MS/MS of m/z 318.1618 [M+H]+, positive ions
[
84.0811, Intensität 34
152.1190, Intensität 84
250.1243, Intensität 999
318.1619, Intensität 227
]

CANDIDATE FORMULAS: C8H22F2N7O2P (+1.4 ppm), C17H20FN3O2 (+1.8 ppm), C17H23N3OS (-5.2 ppm), C11H22F3N3O4 (-5.4 ppm), C12H20F5N3O (+5.9 ppm); 29 CHNOPSFCl formulas within 10 ppm
FORMULA: C17H20FN3O2
FRAGMENTS: 250.1243 C14H17FNO2+, 84.0811 C5H10N+
SMILES: COc1ccc(CC(=O)N2CCCC2Cn2cccn2)cc1F
NAME: 2-(3-fluoro-4-methoxyphenyl)-1-{2-[(1H-pyrazol-1-yl)methyl]pyrrolidin-1-yl}ethan-1-one
INSTRUMENT: Bruker timsTOF Pro 2
COLLISION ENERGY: 20 eV
CCS: 174.6
